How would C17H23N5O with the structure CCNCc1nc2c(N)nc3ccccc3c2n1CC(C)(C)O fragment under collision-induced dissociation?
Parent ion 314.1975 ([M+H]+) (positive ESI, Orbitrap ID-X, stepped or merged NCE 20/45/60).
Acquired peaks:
185.0826 19
197.0826 9
209.0829 5
210.0909 6
234.1033 5
235.0987 11
236.1065 24
251.1300 100
253.1093 5
257.1405 8
269.1405 18
314.1982 57
